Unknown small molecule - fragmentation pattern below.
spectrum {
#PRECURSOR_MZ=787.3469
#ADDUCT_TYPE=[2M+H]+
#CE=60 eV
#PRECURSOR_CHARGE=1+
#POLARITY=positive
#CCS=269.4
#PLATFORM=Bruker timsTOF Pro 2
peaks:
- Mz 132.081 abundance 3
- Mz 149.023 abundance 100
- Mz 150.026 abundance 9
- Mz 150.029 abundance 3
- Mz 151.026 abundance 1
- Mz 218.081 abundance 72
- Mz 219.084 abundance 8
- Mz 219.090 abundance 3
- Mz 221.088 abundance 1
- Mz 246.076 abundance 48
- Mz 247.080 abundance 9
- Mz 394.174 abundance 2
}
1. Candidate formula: C22H23N3O4
2. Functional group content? amide, secondary amine, benzene ring, pyrrolidine
3. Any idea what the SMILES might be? O=C(NCc1ccc2c(c1)CNC2)C1CCCN1C(=O)c1ccc2c(c1)OCO2
